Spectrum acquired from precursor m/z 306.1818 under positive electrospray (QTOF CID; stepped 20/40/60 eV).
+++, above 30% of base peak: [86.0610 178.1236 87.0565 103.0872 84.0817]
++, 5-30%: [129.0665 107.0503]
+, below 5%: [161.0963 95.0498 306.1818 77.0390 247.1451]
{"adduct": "[M+H]+", "formula": "C16H23N3O3", "fragments": "178.1236 C11H16NO+, 129.0665 C5H9N2O2+, 107.0503 C7H7O+, 103.0872 C4H11N2O+, 87.0565 C3H7N2O+, 86.0610 C4H8NO+, 84.0817 C5H10N+", "groups": "amide, urea, benzene ring", "smiles": "CC(=O)NCCNC(=O)NC1CCCC1Oc1ccccc1"}
